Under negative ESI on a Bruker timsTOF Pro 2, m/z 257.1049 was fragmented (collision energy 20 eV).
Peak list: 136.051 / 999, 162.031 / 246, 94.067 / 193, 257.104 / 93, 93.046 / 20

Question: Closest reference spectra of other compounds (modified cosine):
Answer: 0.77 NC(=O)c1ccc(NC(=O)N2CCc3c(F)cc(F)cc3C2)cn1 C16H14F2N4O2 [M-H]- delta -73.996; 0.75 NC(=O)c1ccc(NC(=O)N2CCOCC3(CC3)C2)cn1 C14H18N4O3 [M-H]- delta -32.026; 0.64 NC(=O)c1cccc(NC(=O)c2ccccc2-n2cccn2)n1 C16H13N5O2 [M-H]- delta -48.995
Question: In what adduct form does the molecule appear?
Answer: [M-H]-
Question: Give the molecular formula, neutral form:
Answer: C13H14N4O2
Question: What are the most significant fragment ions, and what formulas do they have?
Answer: 162.031 C7H4N3O2-; 136.051 C6H6N3O-; 94.067 C6H8N-
Question: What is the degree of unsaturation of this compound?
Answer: 9
Question: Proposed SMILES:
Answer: Cc1cc(C(=O)Nc2cccc(C(N)=O)n2)c(C)[nH]1
